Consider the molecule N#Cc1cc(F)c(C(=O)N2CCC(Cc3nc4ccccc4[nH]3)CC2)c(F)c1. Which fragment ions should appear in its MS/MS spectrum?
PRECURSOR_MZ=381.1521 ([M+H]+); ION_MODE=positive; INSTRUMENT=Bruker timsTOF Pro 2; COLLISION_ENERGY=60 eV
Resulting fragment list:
• 131.0608  40
• 132.0687  100
• 138.0154  7
• 145.0763  12
• 157.0764  5
• 166.0106  85
• 169.0763  8
• 171.0919  11
• 183.0918  6
• 199.1236  6
Ion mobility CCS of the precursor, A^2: 190.2
